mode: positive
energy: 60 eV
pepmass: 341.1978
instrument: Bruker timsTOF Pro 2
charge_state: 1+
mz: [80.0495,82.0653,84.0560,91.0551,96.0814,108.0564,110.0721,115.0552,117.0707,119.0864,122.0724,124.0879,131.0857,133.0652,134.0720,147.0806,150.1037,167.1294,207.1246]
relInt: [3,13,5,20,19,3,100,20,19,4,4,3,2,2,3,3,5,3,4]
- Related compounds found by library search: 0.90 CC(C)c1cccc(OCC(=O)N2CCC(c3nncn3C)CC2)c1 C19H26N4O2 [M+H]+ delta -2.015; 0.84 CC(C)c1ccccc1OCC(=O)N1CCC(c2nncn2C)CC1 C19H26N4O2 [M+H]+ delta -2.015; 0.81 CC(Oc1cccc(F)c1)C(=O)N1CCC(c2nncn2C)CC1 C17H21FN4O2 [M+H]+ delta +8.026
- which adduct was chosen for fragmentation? [M+H]+
- Empirical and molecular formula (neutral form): C19H24N4O2
- Is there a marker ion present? 91.0551 = benzyl/tropylium
- Inferred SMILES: Cn1cnnc1C1CCN(C(=O)COc2ccc3c(c2)CCC3)CC1
